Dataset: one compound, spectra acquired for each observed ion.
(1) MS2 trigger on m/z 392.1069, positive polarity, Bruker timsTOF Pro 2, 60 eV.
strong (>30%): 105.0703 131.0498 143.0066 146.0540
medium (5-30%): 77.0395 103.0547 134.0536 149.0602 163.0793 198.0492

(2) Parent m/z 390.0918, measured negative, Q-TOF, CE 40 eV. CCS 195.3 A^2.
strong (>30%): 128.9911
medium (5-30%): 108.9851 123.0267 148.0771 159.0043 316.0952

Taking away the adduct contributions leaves 391.0996 from 392.1069 as [M+H]+; 391.0991 from 390.0918 as [M-H]-.
1. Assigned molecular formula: C20H19ClFNO4
2. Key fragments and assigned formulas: from the [M+H]+ precursor, 146.0540 C10H7F+; 143.0066 C7H5ClF+; 134.0536 C9H7F+; 105.0703 C8H9+; 103.0547 C8H7+
3. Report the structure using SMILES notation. O=C(CCc1ccc(C(=O)O)cc1)NC1CCOC1c1ccc(Cl)c(F)c1
